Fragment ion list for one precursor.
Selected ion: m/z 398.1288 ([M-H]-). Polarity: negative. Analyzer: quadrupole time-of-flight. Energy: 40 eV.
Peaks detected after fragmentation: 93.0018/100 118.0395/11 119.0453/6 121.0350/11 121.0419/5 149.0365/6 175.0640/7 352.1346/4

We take [M-H]-, so the intact neutral weighs 398.1288 + 1.0073 = 399.1361 Da.
Formula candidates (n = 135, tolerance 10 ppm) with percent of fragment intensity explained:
C18H23ClFN3O4 -0.1 ppm, 100%
C17H23FN3O5P +0.4 ppm, 100%
C19H21N5O3S -1.1 ppm, 100%
C13H20F3N5O6 -1.2 ppm, 100%
C16H19F2N5O5 +1.6 ppm, 100%
Fragment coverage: C19H21N5O3S equals C13H20F3N5O6. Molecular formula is C19H21N5O3S (-1.1 ppm, RDBE 12).
Working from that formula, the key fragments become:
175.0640 C8H7N4O-, loss of C11H13NO2S
118.0395 C6H4N3-, loss of C13H16N2O3S
93.0018 C2H5O2S-, loss of C17H15N5O
Matched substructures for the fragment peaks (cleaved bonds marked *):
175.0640 *C(=O)NCc1nnc2ccccn12
118.0395 *c1nnc2ccccn12
93.0018 *S(=O)(=O)CC
This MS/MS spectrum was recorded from c1ccn2c(CNC(=O)C3Cc4ccccc4CN3S(=O)(=O)CC)nnc2c1, which has the formula C19H21N5O3S.
